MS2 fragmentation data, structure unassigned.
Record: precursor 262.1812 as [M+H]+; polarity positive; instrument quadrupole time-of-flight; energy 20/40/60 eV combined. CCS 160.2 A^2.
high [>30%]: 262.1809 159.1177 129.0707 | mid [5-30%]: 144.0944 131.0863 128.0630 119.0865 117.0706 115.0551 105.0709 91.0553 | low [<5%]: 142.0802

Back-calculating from [M+H]+, 262.1812 - 1.0073 yields a neutral mass of 261.1739 Da.
Within 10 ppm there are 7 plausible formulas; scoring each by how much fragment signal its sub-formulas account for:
C13H24FNO3 -0.4 ppm, 2%
C16H23NO2 +4.0 ppm, 98%
C11H21F2N5 -9.9 ppm, 52%
C9H20FN7O +9.9 ppm, 78%
The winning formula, C16H23NO2, shows a +4.0 ppm deviation and RDBE 6.
Consistent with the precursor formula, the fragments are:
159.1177 C12H15+, loss of C4H9NO2
144.0944 C11H12+, loss of C5H12NO2
131.0863 C10H11+, loss of C6H13NO2
129.0707 C10H9+, loss of C6H15NO2
128.0630 C10H8+, loss of C6H16NO2
119.0865 C9H11+, loss of C7H13NO2
105.0709 C8H9+, loss of C8H15NO2
Pieces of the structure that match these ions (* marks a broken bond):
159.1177 *CCCC(*)c1cccc(C)c1C
144.0944 *CCC(*)c1cccc(C)c1C
131.0863 *CC(*)c1cccc(C)c1C
129.0707 *CC(*)c1cccc(C)c1C
Result: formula C16H23NO2, SMILES Cc1cccc(C2CCCN2CCCC(=O)O)c1C
